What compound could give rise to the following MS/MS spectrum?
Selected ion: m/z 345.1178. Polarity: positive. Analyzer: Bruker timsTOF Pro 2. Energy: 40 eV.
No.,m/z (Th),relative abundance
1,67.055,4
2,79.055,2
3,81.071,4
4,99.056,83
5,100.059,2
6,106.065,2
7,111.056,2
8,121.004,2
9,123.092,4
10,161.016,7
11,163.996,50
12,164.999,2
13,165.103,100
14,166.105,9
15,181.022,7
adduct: [M+H]+
formula: C14H15F3N4O3
smiles: Cc1nnc(CC2CCC(NC(=O)c3ncoc3C(F)(F)F)C2)o1
name: N-[(1S,3R)-3-[(5-methyl-1,3,4-oxadiazol-2-yl)methyl]cyclopentyl]-5-(trifluoromethyl)-1,3-oxazole-4-carboxamide
